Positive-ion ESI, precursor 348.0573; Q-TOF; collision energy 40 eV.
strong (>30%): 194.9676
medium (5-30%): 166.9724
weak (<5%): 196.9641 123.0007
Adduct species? [M+H]+
Possible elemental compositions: C12H17Cl2F2NO4 (-0.7 ppm), C16H14ClN3O2S (+1.4 ppm), C13H15ClFN3O3S (-1.9 ppm), C8H12F3N5O5S (-3.2 ppm), C11H6FN9O4 (-7.6 ppm); 107 CHNOPSFCl formulas within 10 ppm
Which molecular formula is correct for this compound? C16H14ClN3O2S
Translate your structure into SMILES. c1(C2CCCN2C(=O)c2sc3ccccc3c2Cl)nc(C)no1
